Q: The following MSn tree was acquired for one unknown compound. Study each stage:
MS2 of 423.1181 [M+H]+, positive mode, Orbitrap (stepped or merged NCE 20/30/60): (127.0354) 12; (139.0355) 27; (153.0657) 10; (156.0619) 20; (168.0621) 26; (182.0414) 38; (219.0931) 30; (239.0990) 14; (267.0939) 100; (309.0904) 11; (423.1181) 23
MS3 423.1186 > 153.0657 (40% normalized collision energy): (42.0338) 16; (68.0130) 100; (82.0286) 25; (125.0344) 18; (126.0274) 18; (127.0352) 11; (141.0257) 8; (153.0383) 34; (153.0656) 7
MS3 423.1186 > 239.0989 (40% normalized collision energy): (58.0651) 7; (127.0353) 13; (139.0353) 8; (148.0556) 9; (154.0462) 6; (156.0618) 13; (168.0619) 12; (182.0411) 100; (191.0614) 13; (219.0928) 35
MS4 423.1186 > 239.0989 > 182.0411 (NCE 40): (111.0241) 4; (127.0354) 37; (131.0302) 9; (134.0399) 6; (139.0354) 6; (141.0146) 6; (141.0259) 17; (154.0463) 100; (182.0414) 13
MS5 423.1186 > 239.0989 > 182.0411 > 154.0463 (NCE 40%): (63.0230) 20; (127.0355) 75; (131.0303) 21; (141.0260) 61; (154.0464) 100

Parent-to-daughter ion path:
C20H21F2N2O4S+ -(C13H12F2O2S)-> C7H9N2O2+
C20H21F2N2O4S+ -(C8H8O3S)-> C12H13F2N2O+ -(C3H7N)-> C9H6F2NO+ -(CO)-> C8H6F2N+
Based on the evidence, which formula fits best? C20H20F2N2O4S
Structure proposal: c1c(F)ccc(C2(C)NC(=O)N(CCCS(=O)(=O)c3ccc(C)cc3)C2=O)c1F
